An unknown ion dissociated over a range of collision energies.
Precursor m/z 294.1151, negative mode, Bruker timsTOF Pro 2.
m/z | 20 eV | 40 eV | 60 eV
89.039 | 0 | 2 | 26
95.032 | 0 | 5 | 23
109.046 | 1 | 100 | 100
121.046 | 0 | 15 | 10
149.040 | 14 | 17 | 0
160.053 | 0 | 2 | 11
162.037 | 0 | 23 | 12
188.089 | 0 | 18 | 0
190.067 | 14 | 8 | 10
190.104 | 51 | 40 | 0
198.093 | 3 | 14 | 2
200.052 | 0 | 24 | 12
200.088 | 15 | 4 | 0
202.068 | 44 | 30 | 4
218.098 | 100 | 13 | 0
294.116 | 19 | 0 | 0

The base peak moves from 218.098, C13H13FNO-, at the lowest energy to 109.046, C7H6F-, at the highest.
adduct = [M-H]-
formula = C15H18FNO4
smiles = COCC1(C(=O)O)CCCN1C(=O)c1cc(F)ccc1C
name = 1-(5-fluoro-2-methylbenzoyl)-2-(methoxymethyl)pyrrolidine-2-carboxylic acid
